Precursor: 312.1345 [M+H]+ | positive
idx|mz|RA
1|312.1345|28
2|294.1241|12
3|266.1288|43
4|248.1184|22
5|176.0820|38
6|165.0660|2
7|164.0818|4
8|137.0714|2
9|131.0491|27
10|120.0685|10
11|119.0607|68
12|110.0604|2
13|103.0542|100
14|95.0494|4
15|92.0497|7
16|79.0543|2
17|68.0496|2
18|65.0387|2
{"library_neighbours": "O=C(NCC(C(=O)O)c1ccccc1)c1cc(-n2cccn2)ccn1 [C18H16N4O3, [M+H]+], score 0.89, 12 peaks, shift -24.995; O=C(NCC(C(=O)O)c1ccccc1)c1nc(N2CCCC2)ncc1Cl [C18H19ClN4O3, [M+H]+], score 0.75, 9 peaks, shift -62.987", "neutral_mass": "311.1270", "formula": "C17H17N3O3", "fragments": "266.1288 C16H16N3O+, 119.0607 C7H7N2+, 103.0542 C8H7+", "neutral_losses": "CH2O2 (formic acid (or H2O + CO)) to 266.1288", "smiles": "O=C(NCC(C(=O)O)c1ccccc1)c1ccnc(C2CC2)n1", "instrument": "Orbitrap ID-X", "collision_energy": "NCE 20/30/60 merged"}
